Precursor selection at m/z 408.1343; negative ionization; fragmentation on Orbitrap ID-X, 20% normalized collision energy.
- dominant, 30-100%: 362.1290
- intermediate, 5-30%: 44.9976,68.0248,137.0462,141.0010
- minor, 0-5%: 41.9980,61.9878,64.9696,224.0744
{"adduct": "[M+HCOO]-", "neutral_mass": "363.1365", "precursor_ion": "C17H22N5O5S-", "fragments": "362.1290 C16H20N5O3S-; 224.0744 C11H14NO2S-; 141.0010 C6H5O2S-; 68.0248 C2H2N3-", "neutral_losses": "CH2O2 (formic acid from the adduct) to 362.1290", "formula": "C16H21N5O3S", "rdbe": "9", "groups": "amide, sulfonamide, benzene ring, piperidine", "smiles": "c1cccc(S(=O)(=O)N2CCCCC2)c1C(=O)NCCn1cncn1"}
